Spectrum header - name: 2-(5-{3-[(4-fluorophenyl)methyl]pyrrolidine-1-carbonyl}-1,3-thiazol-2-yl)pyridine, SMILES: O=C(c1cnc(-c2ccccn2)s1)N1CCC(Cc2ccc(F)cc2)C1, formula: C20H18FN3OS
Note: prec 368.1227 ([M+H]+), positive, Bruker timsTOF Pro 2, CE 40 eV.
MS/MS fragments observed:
368.123 / 1.00 <C20H19FN3OS+>
189.012 / 0.91 <C9H5N2OS+>
161.017 / 0.42 <C8H5N2S+>
109.045 / 0.40 <C7H6F+>
218.039 / 0.25 <C10H8N3OS+>
105.045 / 0.13
191.020 / 0.12
163.033 / 0.12 <C8H7N2S+>
135.061 / 0.12 <C9H8F+>
122.006 / 0.10
163.092 / 0.10 <C11H12F+>
178.103 / 0.05 <C11H13FN+>
CCS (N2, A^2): 186.3
